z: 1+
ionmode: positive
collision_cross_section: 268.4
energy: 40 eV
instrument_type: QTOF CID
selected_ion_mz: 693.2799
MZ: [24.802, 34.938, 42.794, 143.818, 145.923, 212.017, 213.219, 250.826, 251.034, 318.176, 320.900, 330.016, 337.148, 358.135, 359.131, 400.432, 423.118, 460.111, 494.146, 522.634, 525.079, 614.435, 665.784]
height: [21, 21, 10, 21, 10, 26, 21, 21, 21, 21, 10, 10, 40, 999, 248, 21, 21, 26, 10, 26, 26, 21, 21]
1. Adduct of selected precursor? [2M+Na]+
2. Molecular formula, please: C17H19F2N3O2
